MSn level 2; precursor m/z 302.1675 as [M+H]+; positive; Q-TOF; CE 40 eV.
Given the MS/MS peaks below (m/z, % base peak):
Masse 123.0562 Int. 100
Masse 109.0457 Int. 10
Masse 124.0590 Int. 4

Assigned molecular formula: C17H20FN3O
Main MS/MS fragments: 123.0562 C6H7N2O+; 109.0457 C7H6F+
Present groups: amide, benzene ring, pyrazole, aryl fluoride
Resolved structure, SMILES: C1(c2cccc(F)c2)CCC(NC(=O)c2n[nH]c(C)c2C)C1
